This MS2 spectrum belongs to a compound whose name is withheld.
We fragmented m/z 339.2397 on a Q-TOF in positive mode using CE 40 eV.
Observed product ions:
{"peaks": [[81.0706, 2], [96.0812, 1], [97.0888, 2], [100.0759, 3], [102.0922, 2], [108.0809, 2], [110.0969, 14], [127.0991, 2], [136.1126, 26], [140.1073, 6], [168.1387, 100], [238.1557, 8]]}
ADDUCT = [M+H]+
FORMULA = C17H30N4O3
SMILES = COC1CCN(C2CCCC2N(C)CC(=O)N2CCNC(=O)C2)C1
